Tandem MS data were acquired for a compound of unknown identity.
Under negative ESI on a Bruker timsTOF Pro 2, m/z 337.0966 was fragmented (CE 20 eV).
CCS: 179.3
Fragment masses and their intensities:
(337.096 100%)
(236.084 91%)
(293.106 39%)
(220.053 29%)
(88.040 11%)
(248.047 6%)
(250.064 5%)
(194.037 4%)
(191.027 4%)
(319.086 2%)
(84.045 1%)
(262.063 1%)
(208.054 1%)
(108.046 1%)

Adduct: [M-H]-. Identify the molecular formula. C16H19ClN2O4. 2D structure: c1c(Cl)cccc1C1C(C(=O)N(C)CC(=O)O)CCC(=O)N1C.
